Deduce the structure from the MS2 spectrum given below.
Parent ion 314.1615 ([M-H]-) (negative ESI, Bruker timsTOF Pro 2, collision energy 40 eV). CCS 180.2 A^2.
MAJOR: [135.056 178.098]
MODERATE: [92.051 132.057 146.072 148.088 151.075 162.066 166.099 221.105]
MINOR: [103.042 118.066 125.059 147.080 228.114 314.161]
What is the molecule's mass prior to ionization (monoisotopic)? 315.1695. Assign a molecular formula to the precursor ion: C16H20N5O2-. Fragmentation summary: 221.105 C10H13N4O2-; 178.098 C9H12N3O-; 162.066 C8H8N3O-; 148.088 C8H10N3-; 146.072 C8H8N3-; 135.056 C7H7N2O-; 132.057 C7H6N3-; 92.051 C6H6N-. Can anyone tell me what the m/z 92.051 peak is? C6H6N-. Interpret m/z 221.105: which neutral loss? C6H7N. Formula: C16H21N5O2. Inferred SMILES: COCc1n[nH]c(C2CCCCN2C(=O)c2ccc(C)nc2)n1.
